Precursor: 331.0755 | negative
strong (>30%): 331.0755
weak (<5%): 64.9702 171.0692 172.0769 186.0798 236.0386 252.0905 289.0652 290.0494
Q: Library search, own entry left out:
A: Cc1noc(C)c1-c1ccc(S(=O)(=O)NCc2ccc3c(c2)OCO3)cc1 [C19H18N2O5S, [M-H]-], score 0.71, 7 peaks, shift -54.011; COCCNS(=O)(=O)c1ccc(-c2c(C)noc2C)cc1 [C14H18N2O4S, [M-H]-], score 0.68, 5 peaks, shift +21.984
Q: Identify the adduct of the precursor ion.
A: [M-H]-
Q: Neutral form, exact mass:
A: 332.0831
Q: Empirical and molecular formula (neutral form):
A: C16H16N2O4S
Q: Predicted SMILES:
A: Cc1noc(C)c1-c1ccc(S(=O)(=O)NCc2ccco2)cc1
Q: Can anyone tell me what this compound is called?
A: 4-(3,5-DIMETHYL-1,2-OXAZOL-4-YL)-N-[(FURAN-2-YL)METHYL]BENZENE-1-SULFONAMIDE
Q: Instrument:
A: Orbitrap ID-X
Q: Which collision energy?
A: NCE 20%
